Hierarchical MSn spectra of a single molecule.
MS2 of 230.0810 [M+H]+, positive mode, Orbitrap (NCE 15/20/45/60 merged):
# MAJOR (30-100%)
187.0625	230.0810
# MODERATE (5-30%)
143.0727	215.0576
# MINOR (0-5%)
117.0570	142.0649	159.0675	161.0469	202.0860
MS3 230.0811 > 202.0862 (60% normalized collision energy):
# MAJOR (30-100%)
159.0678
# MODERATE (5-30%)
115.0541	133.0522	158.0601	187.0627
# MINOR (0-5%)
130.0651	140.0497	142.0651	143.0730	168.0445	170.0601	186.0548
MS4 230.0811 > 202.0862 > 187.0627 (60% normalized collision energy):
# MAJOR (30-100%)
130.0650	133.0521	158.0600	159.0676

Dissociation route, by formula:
C13H12NO3+ -(CO)-> C12H12NO2+ -(CH3)-> C11H9NO2+
Q: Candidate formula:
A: C13H11NO3
Q: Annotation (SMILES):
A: COc1ccc(-c2cncc(C(=O)O)c2)cc1
